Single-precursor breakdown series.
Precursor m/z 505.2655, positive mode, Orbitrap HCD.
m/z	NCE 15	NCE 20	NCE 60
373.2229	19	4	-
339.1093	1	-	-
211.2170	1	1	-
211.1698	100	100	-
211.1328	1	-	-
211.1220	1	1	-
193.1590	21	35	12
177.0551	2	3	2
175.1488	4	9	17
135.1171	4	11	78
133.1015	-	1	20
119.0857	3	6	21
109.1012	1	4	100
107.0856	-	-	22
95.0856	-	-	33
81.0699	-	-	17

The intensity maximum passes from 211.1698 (C13H23O2+) at low energy to 109.1012 (C8H13+) at high energy.
Q: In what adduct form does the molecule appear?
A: [M+H]+
Q: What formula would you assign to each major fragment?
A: 373.2229 C19H33O7+, 211.1698 C13H23O2+, 193.1590 C13H21O+, 175.1488 C13H19+, 135.1171 C10H15+, 133.1015 C10H13+, 119.0857 C9H11+, 109.1012 C8H13+
Q: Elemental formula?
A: C24H40O11
Q: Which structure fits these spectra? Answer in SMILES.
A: OC1C(O)COC(OCC2OC(OC(C)CCC3C(C)=CC(=O)CC3(C)C)C(O)C(O)C2O)C1O
